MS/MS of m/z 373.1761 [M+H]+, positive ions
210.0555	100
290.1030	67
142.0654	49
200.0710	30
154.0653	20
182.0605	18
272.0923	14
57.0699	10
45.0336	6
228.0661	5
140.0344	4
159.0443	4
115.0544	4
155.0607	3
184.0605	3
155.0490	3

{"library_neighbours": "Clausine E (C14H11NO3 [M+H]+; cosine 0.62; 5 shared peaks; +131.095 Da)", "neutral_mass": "372.1685", "formula": "C20H24N2O5", "fragments": "272.0923 C15H14NO4+; 210.0555 C13H8NO2+; 200.0710 C12H10NO2+; 182.0605 C12H8NO+; 154.0653 C11H8N+", "class": "Pyridines and derivatives / Pyridinecarboxylic acids and derivatives", "smiles": "CC(C)CC(=O)NCCn1cc(C(=O)O)c(=O)cc1C(O)c1ccccc1", "name": "3-Pyridinecarboxylic acid, 1,4-dihydro-6-(hydroxyphenylmethyl)-1-[2-[(3-methyl-1-oxobutyl)amino]ethyl]-4-oxo-", "instrument": "Orbitrap ID-X", "collision_energy": "NCE 60%"}
